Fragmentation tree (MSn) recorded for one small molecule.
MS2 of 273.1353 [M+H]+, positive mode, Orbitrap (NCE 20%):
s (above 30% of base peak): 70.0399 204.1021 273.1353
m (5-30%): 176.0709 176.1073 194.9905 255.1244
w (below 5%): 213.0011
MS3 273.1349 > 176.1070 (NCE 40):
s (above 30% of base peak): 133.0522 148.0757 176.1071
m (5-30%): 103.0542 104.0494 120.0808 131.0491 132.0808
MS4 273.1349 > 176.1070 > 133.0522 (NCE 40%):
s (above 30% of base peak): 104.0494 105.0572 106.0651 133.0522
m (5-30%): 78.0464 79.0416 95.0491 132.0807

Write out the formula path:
C14H17N4O2+ -(C3H3N3O)-> C11H14NO+ -(C3H7)-> C8H7NO+
What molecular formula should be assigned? C14H16N4O2. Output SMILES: n1cncn1C(C)C(=O)N1CCCc2cccc(O)c21.
